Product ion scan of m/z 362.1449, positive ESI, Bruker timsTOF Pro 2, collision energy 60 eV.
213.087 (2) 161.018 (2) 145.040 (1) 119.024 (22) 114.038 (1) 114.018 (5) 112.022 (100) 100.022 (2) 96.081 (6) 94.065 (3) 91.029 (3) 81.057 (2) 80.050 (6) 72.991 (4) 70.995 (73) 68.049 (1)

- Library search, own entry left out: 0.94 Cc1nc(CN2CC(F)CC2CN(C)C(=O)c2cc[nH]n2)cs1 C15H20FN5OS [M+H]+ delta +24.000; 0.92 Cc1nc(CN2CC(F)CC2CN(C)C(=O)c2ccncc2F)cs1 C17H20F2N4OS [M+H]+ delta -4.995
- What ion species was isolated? [M+H]+
- Formula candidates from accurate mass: C17H20FN5OS (+1.0 ppm), C10H28N5O3PS2 (+1.4 ppm), C10H25Cl2N7O3 (-5.5 ppm), C12H29ClN3O3PS (+5.7 ppm), C14H30ClFNO2PS (-8.6 ppm); 76 CHNOPSFCl formulas within 10 ppm
- Neutral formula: C17H20FN5OS
- Fragment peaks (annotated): 119.024 C6H3N2O+; 112.022 C5H6NS+; 96.081 C6H10N+; 91.029 C5H3N2+; 80.050 C5H6N+
- Enter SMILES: Cc1nc(CN2CC(F)CC2CN(C)C(=O)c2c[nH]c(C#N)c2)cs1
